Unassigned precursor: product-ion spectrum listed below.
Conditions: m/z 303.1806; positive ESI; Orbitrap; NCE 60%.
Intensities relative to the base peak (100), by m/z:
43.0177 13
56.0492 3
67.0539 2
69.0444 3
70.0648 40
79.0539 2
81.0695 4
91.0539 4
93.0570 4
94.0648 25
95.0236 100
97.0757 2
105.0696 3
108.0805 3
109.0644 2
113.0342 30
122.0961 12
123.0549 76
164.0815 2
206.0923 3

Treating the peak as [M+H]+ leaves a neutral of 303.1806 - 1.0073 = 302.1733 Da.
Tolerance 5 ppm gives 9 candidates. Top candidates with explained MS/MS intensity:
C11H23ClN8 -0.3 ppm, 33%
C9H19FN10O +2.0 ppm, 90%
C16H22N4O2 -3.2 ppm, 99%
C14H21F3N4 +4.9 ppm, 32%
Of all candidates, C16H22N4O2 explains the product ions best (-3.2 ppm, RDBE 8).
Major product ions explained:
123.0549 C6H7N2O+, loss of C10H16N2O
122.0961 C8H12N+, loss of C8H11N3O2
95.0236 C4H3N2O+, loss of C12H20N2O
94.0648 C6H8N+, loss of C10H15N3O2
70.0648 C4H8N+, loss of C12H15N3O2; pyrrolinium (proline/pyrrolidine immonium)
Fragment-to-structure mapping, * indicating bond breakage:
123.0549 *C(=O)c1ccnn1CC
95.0236 *C(=O)c1ccnn1*
70.0648 *C1CCCN1*
Everything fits 5-ETHYL-4-[1-(1-ETHYL-1H-PYRAZOLE-5-CARBONYL)PYRROLIDIN-2-YL]-3-METHYL-1,2-OXAZOLE, C16H22N4O2, SMILES CCc1onc(C)c1C1CCCN1C(=O)c1ccnn1CC.
Note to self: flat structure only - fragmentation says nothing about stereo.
